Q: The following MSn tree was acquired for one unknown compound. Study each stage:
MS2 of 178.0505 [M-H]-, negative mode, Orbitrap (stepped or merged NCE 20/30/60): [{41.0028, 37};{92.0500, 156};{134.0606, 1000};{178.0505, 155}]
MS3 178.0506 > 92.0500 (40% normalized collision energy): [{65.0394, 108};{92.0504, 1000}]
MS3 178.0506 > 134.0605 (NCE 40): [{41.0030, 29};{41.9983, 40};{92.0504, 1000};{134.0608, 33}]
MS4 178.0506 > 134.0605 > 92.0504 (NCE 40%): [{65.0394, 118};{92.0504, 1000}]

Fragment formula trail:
C9H8NO3- -(C3H2O3)-> C6H6N-
C9H8NO3- -(CO2)-> C8H8NO- -(C2H2O)-> C6H6N-
formula	C9H9NO3
class	Benzenoids > Benzene and substituted derivatives
smiles	CC(=O)Nc1ccc(C(=O)O)cc1
name	4-Acetamidobenzoic acid
reported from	Baeospora myosura
